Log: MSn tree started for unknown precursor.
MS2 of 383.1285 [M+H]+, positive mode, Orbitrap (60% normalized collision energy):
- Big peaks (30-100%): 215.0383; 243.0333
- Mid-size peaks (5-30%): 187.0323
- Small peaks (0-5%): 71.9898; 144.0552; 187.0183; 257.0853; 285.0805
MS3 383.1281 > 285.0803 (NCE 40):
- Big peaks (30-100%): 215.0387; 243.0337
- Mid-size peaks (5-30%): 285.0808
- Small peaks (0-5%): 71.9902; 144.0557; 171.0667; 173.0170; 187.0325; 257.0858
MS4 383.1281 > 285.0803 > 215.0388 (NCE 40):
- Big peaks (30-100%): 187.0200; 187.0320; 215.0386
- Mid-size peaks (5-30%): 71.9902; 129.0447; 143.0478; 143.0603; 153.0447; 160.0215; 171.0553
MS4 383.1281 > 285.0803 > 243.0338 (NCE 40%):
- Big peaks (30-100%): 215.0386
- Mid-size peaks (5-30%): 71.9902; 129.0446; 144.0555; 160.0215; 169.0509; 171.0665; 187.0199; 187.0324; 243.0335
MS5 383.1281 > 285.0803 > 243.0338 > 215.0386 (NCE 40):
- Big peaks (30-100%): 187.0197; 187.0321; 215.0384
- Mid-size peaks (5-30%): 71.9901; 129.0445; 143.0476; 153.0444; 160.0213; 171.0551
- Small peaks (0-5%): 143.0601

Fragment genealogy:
C18H19N6O2S+ -(C4H6N2O)-> C14H13N4OS+ -(C4H6O)-> C10H7N4S+
C18H19N6O2S+ -(C4H6N2O)-> C14H13N4OS+ -(C3H6)-> C11H7N4OS+ -(CO)-> C10H7N4S+
Which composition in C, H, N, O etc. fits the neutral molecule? C18H18N6O2S. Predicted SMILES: Cc1cc(NC(=O)CSc2nnc3c4ccccc4n(C(C)C)c3n2)no1.
